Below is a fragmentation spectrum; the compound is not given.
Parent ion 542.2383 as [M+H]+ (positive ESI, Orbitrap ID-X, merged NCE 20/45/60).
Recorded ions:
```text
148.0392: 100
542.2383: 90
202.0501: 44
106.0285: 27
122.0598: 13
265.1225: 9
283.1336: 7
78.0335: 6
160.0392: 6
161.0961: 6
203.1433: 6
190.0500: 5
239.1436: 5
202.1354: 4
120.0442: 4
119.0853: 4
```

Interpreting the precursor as [M+H]+ gives M = 542.2383 - 1.0073, i.e. 541.2310 Da.
Against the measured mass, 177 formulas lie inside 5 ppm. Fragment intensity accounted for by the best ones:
C24H40N5O3PS2 0.0 ppm, 100%
C29H35NO9 -0.3 ppm, 100%
C25H31F4N5O4 -0.4 ppm, 100%
C24H32N9O4P -0.9 ppm, 100%
C25H32ClN9O3 -1.2 ppm, 100%
Fragment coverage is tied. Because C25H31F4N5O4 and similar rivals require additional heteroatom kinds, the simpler C29H35NO9 is chosen (-0.3 ppm; RDBE 13).
Identify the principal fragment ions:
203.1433 C14H19O+, loss of C15H17NO8
202.1354 C14H18O+, loss of C15H18NO8
202.0501 C11H8NO3+, loss of C18H28O6
190.0500 C10H8NO3+, loss of C19H28O6
161.0961 C11H13O+, loss of C18H23NO8
160.0392 C9H6NO2+, loss of C20H30O7
119.0853 C9H11+, loss of C20H25NO9
78.0335 C5H4N+, loss of C24H32O9
The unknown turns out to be 7-deacetylpyripyropene A; its formula is C29H35NO9 and its SMILES is CC(=O)OCC1(C)C(OC(C)=O)CCC2(C)C1CC(O)C1(C)Oc3cc(-c4cccnc4)oc(=O)c3C(O)C21.
Configuration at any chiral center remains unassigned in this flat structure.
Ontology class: Steroids and steroid derivatives / Steroid lactones
Organism(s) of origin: Neosartorya pseudofischeri, Aspergillus fumigatus, Aspergillus fischeri
